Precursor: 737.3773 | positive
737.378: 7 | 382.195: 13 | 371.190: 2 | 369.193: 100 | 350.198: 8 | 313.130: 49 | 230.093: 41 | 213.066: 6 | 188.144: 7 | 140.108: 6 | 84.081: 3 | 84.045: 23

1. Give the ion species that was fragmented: [2M+H]+
2. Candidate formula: C20H24N4O3
3. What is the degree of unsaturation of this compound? 11
4. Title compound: N-(1-tert-butyl-5-oxopyrrolidin-3-yl)-3-(5-cyclopropyl-1,2,4-oxadiazol-3-yl)benzamide
5. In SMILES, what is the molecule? CC(C)(C)N1CC(NC(=O)c2cccc(-c3noc(C4CC4)n3)c2)CC1=O
6. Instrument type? Bruker timsTOF Pro 2
7. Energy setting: stepped 20/40/60 eV
8. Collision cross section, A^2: 276.7
